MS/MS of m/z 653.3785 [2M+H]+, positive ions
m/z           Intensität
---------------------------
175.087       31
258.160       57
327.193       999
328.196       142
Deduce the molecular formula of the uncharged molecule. C17H22N6O
Precursor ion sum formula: C34H45N12O2+
Any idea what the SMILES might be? O=C(c1ccc(NCC2CC2)nc1)N1CCCC1Cn1ccnn1
Instrument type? Bruker timsTOF Pro 2
CE: 20 eV
CCS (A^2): 247.6
